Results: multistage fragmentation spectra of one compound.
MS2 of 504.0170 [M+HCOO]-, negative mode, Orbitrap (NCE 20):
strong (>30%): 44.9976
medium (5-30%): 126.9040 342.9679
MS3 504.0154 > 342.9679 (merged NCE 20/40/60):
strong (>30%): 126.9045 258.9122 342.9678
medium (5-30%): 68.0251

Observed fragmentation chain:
C19H15IN5O4- -(C9H7NO2)-> C10H8IN4O2-
1. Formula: C18H14IN5O2
2. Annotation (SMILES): COc1cc(C=Nn2cnnc2)cc(I)c1OCc1ccccc1C#N
3. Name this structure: 2-({2-iodo-6-methoxy-4-[(E)-(4H-1,2,4-triazol-4-ylimino)methyl]phenoxy}methyl)benzonitrile
